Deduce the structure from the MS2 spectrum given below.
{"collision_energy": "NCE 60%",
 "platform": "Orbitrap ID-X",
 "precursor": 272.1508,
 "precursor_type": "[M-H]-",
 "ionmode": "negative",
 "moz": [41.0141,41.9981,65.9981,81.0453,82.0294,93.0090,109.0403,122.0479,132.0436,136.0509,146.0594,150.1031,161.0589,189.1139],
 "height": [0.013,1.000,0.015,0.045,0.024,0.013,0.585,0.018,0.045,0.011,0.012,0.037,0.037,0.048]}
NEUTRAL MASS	273.1590
PRECURSOR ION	C14H18N5O-
FRAGMENTS	150.1031 C8H12N3-, 109.0403 C5H5N2O-, 81.0453 C4H5N2-, 41.9981 CNO-
DIAGNOSTIC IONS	41.9981 = cyanate
FORMULA	C14H19N5O
RDBE	8
GROUPS	pyrimidine
SMILES	Cc1cc(=O)[nH]c(CNc2cc(CC(C)C)ncn2)n1
